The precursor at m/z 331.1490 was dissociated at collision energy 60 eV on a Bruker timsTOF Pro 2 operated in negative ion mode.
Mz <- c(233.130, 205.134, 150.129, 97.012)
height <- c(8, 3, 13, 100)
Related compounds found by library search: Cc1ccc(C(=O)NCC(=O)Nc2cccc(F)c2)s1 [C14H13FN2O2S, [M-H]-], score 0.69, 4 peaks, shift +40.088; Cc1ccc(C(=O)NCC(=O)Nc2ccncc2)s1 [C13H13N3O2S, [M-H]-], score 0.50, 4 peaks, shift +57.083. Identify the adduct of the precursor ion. [M-H]-. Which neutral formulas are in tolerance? C18H24N2O2S (+1.3 ppm), C15H25FN2O3S (-2.2 ppm), C16H29O3PS (-3.7 ppm); 52 CHNOPSFCl formulas within 10 ppm. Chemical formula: C18H24N2O2S. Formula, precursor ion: C18H23N2O2S-. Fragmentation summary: 233.130 C13H17N2O2-; 150.129 C10H16N-; 97.012 C5H5S-. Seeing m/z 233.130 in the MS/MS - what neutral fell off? C5H6S. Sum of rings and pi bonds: 8. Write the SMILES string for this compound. Cc1ccc(C(=O)NCC(=O)NC23CC4CC(CC(C4)C2)C3)s1.
